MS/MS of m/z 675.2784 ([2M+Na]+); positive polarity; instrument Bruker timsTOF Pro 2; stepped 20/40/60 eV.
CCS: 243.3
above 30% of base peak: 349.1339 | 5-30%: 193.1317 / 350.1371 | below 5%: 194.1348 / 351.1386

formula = C16H20F2N2O3
precursor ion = C32H40F4N4NaO6+
fragments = 193.1317 C9H18N2NaO+
smiles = O=C(NCCC(=O)N1CCCCCC1)c1c(O)cc(F)cc1F
name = N-[3-(azepan-1-yl)-3-oxopropyl]-2,4-difluoro-6-hydroxybenzamide
